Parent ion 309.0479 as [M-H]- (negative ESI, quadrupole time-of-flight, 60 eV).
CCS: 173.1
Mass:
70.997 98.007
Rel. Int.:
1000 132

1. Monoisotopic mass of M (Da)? 310.0543
2. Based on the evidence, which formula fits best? C14H15ClN2O2S
3. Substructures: amide; methoxy; benzene ring; thiazole; aryl chloride
4. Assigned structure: COCC(NC(=O)c1scnc1C)c1ccc(Cl)cc1
